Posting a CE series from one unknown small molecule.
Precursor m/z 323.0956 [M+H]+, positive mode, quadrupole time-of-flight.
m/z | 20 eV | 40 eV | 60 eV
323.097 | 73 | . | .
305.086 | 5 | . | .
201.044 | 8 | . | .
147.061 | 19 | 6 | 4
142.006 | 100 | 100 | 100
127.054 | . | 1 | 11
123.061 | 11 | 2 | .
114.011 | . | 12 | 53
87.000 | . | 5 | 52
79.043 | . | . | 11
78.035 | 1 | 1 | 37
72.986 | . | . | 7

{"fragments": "147.061 C10H8F+; 127.054 C10H7+; 123.061 C8H8F+; 114.011 C5H5ClN+", "formula": "C16H16ClFN2O2", "smiles": "c1cc(F)ccc1C1CC(O)CN1C(=O)c1cc(Cl)cn1C"}
